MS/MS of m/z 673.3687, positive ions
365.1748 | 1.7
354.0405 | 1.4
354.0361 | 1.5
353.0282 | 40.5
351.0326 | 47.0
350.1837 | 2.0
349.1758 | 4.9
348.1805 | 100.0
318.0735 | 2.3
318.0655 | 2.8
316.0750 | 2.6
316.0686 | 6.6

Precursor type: [2M+Na]+. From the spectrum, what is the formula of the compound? C18H23N5O. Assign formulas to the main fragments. 348.1805 C18H23N5NaO+. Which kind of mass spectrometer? Bruker timsTOF Pro 2. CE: 40 eV. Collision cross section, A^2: 249.2.
